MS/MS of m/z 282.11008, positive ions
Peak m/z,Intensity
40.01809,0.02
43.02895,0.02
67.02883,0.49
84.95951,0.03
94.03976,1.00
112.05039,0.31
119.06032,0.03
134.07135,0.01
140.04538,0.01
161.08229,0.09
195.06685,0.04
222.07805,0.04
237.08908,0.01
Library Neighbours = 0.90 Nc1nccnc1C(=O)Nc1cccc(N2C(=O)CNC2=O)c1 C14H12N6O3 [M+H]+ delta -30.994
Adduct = [M+H]+
Formula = C13H11N7O
Groups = amide; benzene ring
Smiles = Nc1nccnc1C(=O)Nc1ccccc1-c1ncn[nH]1
Instrument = Orbitrap ID-X
Collision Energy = NCE 60
